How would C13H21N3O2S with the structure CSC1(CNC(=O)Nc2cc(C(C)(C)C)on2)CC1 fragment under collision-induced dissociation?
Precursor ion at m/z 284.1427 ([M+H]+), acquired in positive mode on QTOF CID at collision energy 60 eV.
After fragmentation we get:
productMz=67.055 I=6
productMz=69.009 I=7 assignment=C2HN2O+
productMz=69.071 I=6
productMz=69.993 I=8
productMz=70.066 I=6 assignment=C4H8N+
productMz=73.011 I=100 assignment=C3H5S+
productMz=77.039 I=9
productMz=79.055 I=8
productMz=80.050 I=9 assignment=C5H6N+
productMz=85.011 I=16 assignment=C4H5S+
productMz=86.019 I=12 assignment=C4H6S+
productMz=86.097 I=6
productMz=97.040 I=11
productMz=101.043 I=10 assignment=C5H9S+
productMz=141.103 I=7 assignment=C7H13N2O+
productMz=167.082 I=9 assignment=C8H11N2O2+
Collision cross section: 172.9
